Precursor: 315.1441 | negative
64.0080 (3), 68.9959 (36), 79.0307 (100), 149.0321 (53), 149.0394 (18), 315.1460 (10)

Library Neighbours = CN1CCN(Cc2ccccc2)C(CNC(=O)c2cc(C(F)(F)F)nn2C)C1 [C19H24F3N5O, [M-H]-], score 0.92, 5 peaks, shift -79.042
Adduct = [M-H]-
Neutral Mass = 316.1511
Formula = C14H19F3N4O
Fragments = 149.0321 C5H4F3N2-; 79.0307 C4H3N2-; 68.9959 CF3-
Groups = amide; primary amine; pyrazole; trifluoromethyl
Smiles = Cn1nc(C(F)(F)F)cc1CNC(=O)C1CC2CC(N)C2C1
Instrument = Bruker timsTOF Pro 2
Collision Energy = 40 eV
Ccs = 176.3
